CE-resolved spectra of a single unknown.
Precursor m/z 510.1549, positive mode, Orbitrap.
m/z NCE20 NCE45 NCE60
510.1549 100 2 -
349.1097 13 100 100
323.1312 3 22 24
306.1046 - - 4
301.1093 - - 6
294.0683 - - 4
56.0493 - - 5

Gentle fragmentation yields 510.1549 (C26H20F4N5O2+) as the main ion, while stronger fragmentation makes 349.1097 (C19H14FN4O2+) the main ion.
Q: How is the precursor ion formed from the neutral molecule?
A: [M+H]+
Q: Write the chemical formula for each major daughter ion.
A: 349.1097 C19H14FN4O2+
Q: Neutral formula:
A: C26H19F4N5O2
Q: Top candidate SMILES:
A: Cc1cnc(-c2ccc(-c3ccc(NC(=O)Nc4cccc(C(F)(F)F)c4)cc3F)c3c2C(=O)NC3)[nH]1
